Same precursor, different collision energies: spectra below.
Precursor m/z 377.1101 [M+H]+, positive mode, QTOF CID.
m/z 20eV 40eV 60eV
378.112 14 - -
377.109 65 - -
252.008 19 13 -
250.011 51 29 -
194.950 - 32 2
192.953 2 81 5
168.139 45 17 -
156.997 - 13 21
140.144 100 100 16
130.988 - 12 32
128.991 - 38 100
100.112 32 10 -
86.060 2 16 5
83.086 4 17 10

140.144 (C9H18N+) dominates at low energy and 128.991 (C6H3ClF+) at high energy.
fragments	250.011 C9H10ClFNO2S+, 192.953 C6H3ClFO2S+, 168.139 C10H18NO+, 140.144 C9H18N+, 128.991 C6H3ClF+, 100.112 C6H14N+, 86.060 C4H8NO+, 83.086 C6H11+
formula	C16H22ClFN2O3S
smiles	CC(C)(NS(=O)(=O)c1ccc(F)c(Cl)c1)C(=O)NCC1CCCC1
